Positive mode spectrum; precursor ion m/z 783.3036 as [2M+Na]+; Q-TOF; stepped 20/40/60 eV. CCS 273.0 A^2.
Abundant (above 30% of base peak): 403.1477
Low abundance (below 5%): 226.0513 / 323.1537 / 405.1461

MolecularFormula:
C19H25FN2O3S
Rings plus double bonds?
8
